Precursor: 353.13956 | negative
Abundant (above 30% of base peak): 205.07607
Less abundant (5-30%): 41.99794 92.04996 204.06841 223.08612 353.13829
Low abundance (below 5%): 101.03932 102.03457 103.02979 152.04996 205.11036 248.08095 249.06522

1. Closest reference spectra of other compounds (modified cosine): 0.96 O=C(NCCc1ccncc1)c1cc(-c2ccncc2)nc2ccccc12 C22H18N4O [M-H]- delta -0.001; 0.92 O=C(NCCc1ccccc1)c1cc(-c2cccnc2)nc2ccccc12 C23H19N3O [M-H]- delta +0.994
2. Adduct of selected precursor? [M-H]-
3. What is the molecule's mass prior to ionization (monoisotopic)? 354.1481
4. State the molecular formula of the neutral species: C22H18N4O
5. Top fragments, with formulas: 205.07607 C14H9N2-, 204.06841 C14H8N2-, 92.04996 C6H6N-, 41.99794 CNO-
6. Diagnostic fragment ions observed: 41.99794 = cyanate
7. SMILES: O=C(NCCc1ccncc1)c1cc(-c2ccccn2)nc2ccccc12
8. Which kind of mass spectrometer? Orbitrap ID-X, MSn scans merged into one pseudo-MS2
9. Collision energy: merged NCE 20/30/40/60
